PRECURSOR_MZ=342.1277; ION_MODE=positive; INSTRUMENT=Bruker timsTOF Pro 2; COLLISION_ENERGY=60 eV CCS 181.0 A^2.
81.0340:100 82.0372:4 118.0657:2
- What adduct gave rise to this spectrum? [M+H]+
- Formulas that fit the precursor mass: C18H19N3O2S (+1.8 ppm), C9H18F2N7O3P (+8.0 ppm), C18H16FN3O3 (+8.4 ppm); 64 CHNOPSFCl formulas within 10 ppm
- What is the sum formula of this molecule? C18H19N3O2S
- What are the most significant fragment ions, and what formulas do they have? 81.0340 C5H5O+
- What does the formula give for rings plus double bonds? 11
- Resolved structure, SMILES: Cc1ccc(-c2nnc(SC3CCOC3)n2Cc2ccco2)cc1
